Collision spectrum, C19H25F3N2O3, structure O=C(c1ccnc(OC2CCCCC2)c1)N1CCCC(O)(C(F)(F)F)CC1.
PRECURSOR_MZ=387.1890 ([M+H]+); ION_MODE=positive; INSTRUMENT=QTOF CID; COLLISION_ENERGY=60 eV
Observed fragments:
78.0342 / 32 C5H4N+
88.0398 / 12
94.0295 / 49
96.0452 / 99
122.0247 / 100
124.0404 / 19
164.0689 / 22 C7H9F3N+
166.0843 / 18 C7H11F3N+
182.0793 / 17 C7H11F3NO+
210.0744 / 29 C8H11F3NO2+
287.1006 / 11 C13H14F3N2O2+
305.1113 / 49 C13H16F3N2O3+
